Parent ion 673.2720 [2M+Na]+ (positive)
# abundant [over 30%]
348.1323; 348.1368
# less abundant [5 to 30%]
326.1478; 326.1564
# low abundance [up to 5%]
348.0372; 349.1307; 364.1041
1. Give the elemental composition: C18H19N3O3
2. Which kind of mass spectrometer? Bruker timsTOF Pro 2
3. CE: 20 eV
4. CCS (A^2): 246.2
